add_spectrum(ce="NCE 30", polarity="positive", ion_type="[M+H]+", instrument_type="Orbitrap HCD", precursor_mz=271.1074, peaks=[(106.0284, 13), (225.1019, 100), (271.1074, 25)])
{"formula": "C15H14N2O3", "neutral_losses": "CH2O2 (formic acid (or H2O + CO)) to 225.1019", "smiles": "c1(CC(NC(=O)c2cccnc2)C(=O)O)ccccc1"}
